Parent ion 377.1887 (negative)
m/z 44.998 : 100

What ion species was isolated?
[M+HCOO]-
Formula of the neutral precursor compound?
C19H25FN2O2
Output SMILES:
O=C(NC1CCc2c(F)cccc21)NC1CCCC12CCOCC2
Instrument:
Orbitrap ID-X
Which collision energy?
60% (normalized)
